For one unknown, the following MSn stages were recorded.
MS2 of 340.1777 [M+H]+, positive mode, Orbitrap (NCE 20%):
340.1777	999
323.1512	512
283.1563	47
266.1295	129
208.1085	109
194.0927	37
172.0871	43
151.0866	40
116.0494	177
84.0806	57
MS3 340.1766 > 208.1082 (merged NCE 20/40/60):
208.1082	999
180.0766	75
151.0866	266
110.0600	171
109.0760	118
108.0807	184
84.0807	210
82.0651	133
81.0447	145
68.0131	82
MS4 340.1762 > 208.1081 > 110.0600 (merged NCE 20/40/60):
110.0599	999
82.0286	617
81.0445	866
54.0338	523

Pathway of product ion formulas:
C18H22N5O2+ -(C8H8N2)-> C10H14N3O2+
From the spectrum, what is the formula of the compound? C18H21N5O2. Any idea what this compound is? Alogliptin. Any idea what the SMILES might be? Cn1c(=O)cc(N2CCCC(N)C2)n(Cc2ccccc2C#N)c1=O.
